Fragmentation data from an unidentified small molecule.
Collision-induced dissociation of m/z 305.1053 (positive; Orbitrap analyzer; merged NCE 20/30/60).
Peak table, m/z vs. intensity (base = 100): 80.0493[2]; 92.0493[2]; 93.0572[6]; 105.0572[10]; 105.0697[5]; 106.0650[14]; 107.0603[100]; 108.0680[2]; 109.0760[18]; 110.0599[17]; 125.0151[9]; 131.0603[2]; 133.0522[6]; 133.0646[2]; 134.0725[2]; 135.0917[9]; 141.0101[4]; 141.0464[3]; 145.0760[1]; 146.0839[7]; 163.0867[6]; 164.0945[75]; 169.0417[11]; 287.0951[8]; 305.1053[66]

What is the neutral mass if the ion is [M+H]+? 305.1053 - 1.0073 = 304.0980 Da.
25 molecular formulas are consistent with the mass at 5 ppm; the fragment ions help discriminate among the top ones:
C16H17ClN2O2 +0.6 ppm, 100%
C15H17N2O3P +1.1 ppm, 100%
C12H18FN2O4P -2.6 ppm, 100%
C13H18ClFN2O3 -3.2 ppm, 99%
Equal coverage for C16H17ClN2O2 and C15H17N2O3P in the MS/MS; the formula we report is C16H17ClN2O2 (+0.6 ppm, RDBE 9).
Sub-formulas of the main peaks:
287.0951 C16H16ClN2O+, loss of water (H2O)
169.0417 C9H10ClO+, loss of C7H8N2O
164.0945 C9H12N2O+, loss of C7H6ClO
135.0917 C8H11N2+, loss of C8H7ClO2
125.0151 C7H6Cl+, loss of C9H12N2O2; chlorobenzyl
109.0760 C6H9N2+, loss of C10H9ClO2
107.0603 C6H7N2+, loss of C10H11ClO2
Which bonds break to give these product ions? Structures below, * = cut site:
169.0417 *C(C)Oc1ccc(Cl)cc1C
164.0945 *C(C)C(=O)NCc1ccccn1
125.0151 *c1ccc(Cl)cc1C
109.0760 *NCc1ccccn1
What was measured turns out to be Cc1cc(Cl)ccc1OC(C)C(=O)NCc1ccccn1, i.e. C16H17ClN2O2.
